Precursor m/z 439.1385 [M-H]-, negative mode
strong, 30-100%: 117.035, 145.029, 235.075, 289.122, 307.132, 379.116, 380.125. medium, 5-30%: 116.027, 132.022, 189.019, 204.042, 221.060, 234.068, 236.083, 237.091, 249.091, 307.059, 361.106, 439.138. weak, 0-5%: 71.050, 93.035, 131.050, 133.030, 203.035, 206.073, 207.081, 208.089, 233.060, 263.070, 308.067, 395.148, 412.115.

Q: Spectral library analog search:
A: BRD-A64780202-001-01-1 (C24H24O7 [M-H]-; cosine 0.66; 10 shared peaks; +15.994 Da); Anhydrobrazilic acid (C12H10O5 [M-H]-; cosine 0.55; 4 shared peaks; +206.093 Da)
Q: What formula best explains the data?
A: C24H24O8
Q: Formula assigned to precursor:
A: C24H23O8-
Q: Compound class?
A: Lipids and lipid-like molecules > Fatty Acyls > Fatty acid esters
Q: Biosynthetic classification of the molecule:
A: Shikimates and Phenylpropanoids > Lignans > Neolignans
Q: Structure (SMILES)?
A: COC(=O)C1(Cc2ccc(O)c(CC3OC3(C)C)c2)OC(=O)C(O)=C1c1ccc(O)cc1
Q: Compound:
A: Butyrolactone III
Q: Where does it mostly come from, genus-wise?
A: Aspergillus
Q: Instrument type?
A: Orbitrap ID-X, MSn scans merged into one pseudo-MS2
Q: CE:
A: NCE 15/20/40/60 merged
